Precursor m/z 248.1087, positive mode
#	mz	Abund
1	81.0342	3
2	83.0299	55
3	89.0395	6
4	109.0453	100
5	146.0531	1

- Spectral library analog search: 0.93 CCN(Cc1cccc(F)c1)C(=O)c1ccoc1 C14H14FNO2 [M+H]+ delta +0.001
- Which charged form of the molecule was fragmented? [M+H]+
- Which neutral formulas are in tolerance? C14H14FNO2 (+2.3 ppm), C11H15F2NO3 (-2.3 ppm), C9H15ClFN5 (+5.8 ppm); 13 CHNOPSFCl formulas within 10 ppm
- Which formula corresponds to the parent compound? C14H14FNO2
- Formula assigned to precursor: C14H15FNO2+
- Fragmentation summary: 109.0453 C7H6F+
- Substructures: amide; benzene ring; furan; aryl fluoride
- Tentative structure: O=C(CCc1ccco1)NCc1ccccc1F
- Instrument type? Bruker timsTOF Pro 2
- Which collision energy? 60 eV
- CCS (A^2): 155.4
